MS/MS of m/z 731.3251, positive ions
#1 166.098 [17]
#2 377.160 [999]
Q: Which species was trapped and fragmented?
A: [2M+Na]+
Q: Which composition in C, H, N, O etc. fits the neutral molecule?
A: C19H22N4O3
Q: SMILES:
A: Cc1n[nH]c(C2CCOC2CN(C)C(=O)c2oc3ccccc3c2C)n1
Q: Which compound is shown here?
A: N,3-dimethyl-N-{[(2S,3S)-3-(3-methyl-1H-1,2,4-triazol-5-yl)oxolan-2-yl]methyl}-1-benzofuran-2-carboxamide
Q: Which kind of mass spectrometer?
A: Bruker timsTOF Pro 2
Q: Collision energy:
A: 60 eV
Q: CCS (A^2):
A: 261.8
